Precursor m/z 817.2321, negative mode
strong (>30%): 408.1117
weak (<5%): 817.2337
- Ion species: [2M-H]-
- What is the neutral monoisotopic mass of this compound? 409.1195
- What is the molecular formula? C19H23NO7S
- Write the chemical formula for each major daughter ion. 408.1117 C19H22NO7S-
- MS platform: Bruker timsTOF Pro 2
- Which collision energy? 20 eV
- Collision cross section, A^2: 265.4
